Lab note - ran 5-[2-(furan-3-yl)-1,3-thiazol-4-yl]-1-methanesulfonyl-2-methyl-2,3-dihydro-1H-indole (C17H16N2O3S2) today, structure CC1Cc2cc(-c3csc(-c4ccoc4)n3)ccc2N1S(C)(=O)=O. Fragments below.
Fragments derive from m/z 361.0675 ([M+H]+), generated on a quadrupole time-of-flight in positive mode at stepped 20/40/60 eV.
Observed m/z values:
strong (>30%): 267.060 [C15H11N2OS+] 361.069 [C17H17N2O3S2+]
medium (5-30%): 282.083 [C16H14N2OS+] 241.056 [C14H11NOS+] 174.038 [C10H8NS+] 173.030 147.027 130.066 [C9H8N+] 281.076 [C16H13N2OS+] 239.064 [C14H11N2S+]
weak (<5%): 206.085 240.052
CCS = 187.2
